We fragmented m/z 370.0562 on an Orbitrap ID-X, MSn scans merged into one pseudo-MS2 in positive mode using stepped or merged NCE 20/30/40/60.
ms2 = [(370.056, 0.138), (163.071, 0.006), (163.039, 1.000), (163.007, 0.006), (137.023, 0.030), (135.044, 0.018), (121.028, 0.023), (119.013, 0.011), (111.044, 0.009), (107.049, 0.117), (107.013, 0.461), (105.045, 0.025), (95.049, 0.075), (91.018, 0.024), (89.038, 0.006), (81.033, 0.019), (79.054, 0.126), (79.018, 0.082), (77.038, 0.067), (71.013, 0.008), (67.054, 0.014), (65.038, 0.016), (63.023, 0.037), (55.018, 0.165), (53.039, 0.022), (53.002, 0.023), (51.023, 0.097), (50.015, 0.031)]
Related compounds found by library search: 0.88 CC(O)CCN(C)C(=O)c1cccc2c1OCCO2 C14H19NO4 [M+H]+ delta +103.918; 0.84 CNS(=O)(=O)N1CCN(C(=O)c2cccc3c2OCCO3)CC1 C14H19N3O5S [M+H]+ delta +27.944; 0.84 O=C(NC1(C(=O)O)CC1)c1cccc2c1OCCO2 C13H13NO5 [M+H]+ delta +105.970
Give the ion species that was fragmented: [M+H-H2O]+
Determine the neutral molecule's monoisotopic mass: 387.0599
Which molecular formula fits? C19H17NO4S2
Write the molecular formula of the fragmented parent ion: C19H16NO3S2+
Can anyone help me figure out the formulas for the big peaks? 163.039 C9H7O3+, 107.049 C7H7O+, 107.013 C6H3O2+, 95.049 C6H7O+, 79.054 C6H7+, 79.018 C5H3O+, 77.038 C6H5+, 63.023 C5H3+
Characteristic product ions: 77.038 = phenyl
Groups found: amide, alcohol, benzene ring, thiophene
Connectivity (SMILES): O=C(NCC(O)(c1ccsc1)c1cccs1)c1cccc2c1OCCO2
